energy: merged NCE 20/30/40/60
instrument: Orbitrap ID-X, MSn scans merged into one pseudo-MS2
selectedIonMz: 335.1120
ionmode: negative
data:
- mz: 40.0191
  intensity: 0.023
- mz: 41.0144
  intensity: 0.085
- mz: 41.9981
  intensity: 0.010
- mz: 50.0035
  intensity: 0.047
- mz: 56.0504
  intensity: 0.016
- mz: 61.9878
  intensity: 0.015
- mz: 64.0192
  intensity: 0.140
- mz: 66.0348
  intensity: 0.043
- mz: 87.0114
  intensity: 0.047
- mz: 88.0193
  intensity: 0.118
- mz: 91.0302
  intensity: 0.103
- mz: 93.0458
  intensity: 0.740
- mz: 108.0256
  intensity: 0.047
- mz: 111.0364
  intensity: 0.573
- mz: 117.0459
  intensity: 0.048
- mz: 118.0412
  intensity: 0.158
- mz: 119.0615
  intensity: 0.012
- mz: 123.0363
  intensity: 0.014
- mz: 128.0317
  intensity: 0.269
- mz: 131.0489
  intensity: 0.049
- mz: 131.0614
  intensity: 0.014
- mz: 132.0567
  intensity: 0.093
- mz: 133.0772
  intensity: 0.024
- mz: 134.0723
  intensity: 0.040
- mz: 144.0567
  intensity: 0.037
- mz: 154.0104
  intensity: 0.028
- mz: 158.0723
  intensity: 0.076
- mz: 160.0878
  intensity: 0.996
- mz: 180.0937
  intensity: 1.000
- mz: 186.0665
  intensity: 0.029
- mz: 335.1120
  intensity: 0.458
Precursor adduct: [M-H]-
Formula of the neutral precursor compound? C16H15F3N4O
Neutral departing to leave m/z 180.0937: C7H3F2NO
Suggested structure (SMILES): O=C(Nc1cc(F)cc(F)c1)N1CCN(c2ncccc2F)CC1
